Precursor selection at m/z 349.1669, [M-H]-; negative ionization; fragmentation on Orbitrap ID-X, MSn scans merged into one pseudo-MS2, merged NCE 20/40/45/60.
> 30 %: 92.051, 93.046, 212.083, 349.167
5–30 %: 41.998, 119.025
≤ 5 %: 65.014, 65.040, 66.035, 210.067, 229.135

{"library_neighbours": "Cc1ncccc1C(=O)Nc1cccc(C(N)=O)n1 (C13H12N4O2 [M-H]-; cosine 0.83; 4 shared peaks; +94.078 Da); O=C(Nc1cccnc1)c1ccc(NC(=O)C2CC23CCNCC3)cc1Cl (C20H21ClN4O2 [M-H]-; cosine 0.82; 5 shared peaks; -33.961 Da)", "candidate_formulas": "C20H22N4O2 (-0.3 ppm), C13H27F4N2O2P (-1.3 ppm), C12H26N6O4S (+1.6 ppm), C14H27ClF4N2O (-1.8 ppm); 23 CHNOPSFCl formulas within 5 ppm", "formula": "C20H22N4O2", "precursor_ion": "C20H21N4O2-", "smiles": "O=C(Nc1cccnc1)c1ccc(NC(=O)C2CC23CCNCC3)cc1"}
